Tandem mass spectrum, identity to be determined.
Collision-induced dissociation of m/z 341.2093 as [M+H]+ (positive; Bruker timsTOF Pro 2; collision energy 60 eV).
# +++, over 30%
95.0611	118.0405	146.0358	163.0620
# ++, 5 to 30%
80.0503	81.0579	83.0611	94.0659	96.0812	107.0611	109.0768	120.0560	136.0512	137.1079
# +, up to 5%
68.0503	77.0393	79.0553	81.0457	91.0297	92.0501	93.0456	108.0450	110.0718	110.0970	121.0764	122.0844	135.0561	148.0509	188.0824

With [M+H]+ as the ion type, we get M = 341.2093 - 1.0073 = 340.2020.
Candidate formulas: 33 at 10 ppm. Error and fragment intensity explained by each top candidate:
C15H25FN6O2 -0.8 ppm, 88%
C16H29N4O2P -2.3 ppm, 88%
C18H24N6O +2.5 ppm, 100%
C17H29ClN4O -2.8 ppm, 66%
C15H28N6OS -7.4 ppm, 88%
Selected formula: C18H24N6O (error +2.5 ppm, RDBE 10).
Explaining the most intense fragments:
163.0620 C7H7N4O+, loss of C11H18N2
146.0358 C7H4N3O+, loss of C11H21N3
136.0512 C6H6N3O+, loss of C12H19N3
118.0405 C6H4N3+, loss of C12H21N3O
95.0611 C5H7N2+, loss of C13H18N4O
Substructure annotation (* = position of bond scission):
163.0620 *NC(=O)c1cnc2c(cnn2*)c1
146.0358 *C(=O)c1cnc2c(cnn2*)c1
136.0512 *C(=O)NC(*)c1cnn(C)c1
118.0405 *c1cnc2c(cnn2*)c1
Annotated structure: N-[2-methyl-1-(1-methyl-1H-pyrazol-4-yl)propyl]-1-(propan-2-yl)-1H-pyrazolo[3,4-b]pyridine-5-carboxamide (C18H24N6O), CC(C)C(NC(=O)c1cnc2c(cnn2C(C)C)c1)c1cnn(C)c1
